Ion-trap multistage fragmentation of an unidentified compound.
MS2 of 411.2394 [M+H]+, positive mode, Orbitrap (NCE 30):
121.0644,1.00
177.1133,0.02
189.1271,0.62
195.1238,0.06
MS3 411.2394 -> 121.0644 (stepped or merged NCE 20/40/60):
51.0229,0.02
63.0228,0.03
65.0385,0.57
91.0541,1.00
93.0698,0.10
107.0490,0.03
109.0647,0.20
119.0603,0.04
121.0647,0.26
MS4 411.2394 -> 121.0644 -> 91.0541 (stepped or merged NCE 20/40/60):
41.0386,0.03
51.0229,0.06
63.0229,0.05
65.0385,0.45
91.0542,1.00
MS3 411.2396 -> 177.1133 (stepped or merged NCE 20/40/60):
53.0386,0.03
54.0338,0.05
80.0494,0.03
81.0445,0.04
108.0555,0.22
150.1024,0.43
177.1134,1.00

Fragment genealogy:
C23H31N4O3+ -(C15H22N4O2)-> C8H9O+ -(CH2O)-> C7H7+
C23H31N4O3+ -(C14H18O3)-> C9H13N4+
Based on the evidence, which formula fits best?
C23H30N4O3
Top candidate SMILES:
COc1ccccc1C1(C(=O)NC2CCCN(c3ccn(C)n3)C2=O)CCCCC1
